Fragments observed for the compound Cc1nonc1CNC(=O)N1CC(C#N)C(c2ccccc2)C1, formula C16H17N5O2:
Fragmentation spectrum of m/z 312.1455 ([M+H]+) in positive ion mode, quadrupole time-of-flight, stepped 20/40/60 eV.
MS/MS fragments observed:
strong (>30%): 115.055 [C9H7+] 128.063 [C10H8+] 129.071 [C10H9+] 156.082 [C11H10N+] 173.108 [C11H13N2+] 199.088 [C12H11N2O+]
medium (5-30%): 127.055 [C10H7+] 143.074 [C10H9N+]
CCS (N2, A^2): 179.1
